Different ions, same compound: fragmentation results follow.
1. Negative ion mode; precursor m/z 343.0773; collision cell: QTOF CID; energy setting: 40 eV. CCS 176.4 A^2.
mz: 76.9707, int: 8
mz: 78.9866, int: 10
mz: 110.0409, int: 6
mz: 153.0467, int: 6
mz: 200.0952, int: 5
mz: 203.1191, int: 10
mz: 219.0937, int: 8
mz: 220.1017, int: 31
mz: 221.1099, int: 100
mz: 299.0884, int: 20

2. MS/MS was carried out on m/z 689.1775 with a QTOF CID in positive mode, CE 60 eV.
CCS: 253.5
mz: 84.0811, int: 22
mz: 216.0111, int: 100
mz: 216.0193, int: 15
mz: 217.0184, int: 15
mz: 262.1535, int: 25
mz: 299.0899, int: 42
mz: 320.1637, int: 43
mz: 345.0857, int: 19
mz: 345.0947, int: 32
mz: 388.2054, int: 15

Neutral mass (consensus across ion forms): 344.0846 from 343.0773 as [M-H]-, 344.0851 from 689.1775 as [2M+H]+
{"formula": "C14H17FN2O5S", "fragments": "from the [M-H]- precursor, 299.0884 C13H16FN2O3S-; 221.1099 C12H14FN2O-; 220.1017 C12H13FN2O-; 203.1191 C12H15N2O-; 78.9866 CH3O2S-", "smiles": "CC1(C(=O)O)CCCN1C(=O)c1ccc(F)c(NS(C)(=O)=O)c1", "name": "1-(4-fluoro-3-methanesulfonamidobenzoyl)-2-methylpyrrolidine-2-carboxylic acid"}
